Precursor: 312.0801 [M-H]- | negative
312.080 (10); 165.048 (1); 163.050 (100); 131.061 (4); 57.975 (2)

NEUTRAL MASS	313.0885
CANDIDATE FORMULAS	C16H15N3O2S (-3.6 ppm), C10H14F3N3O5 (-3.8 ppm), C9H20N3O5PS (+4.0 ppm), C8H17ClFN7OS (-4.5 ppm), C12H11N9S (+5.0 ppm); 26 CHNOPSFCl formulas within 5 ppm
FORMULA	C16H15N3O2S
PRECURSOR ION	C16H14N3O2S-
FRAGMENTS	163.050 C8H7N2O2-, 131.061 C8H7N2-
SMILES	Cc1cccc(NC(=S)NN=Cc2ccc3c(c2)OCO3)c1
NAME	1,3-benzodioxole-5-carbaldehyde N-(3-methylphenyl)thiosemicarbazone
INSTRUMENT	Orbitrap ID-X
COLLISION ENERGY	20% (normalized)
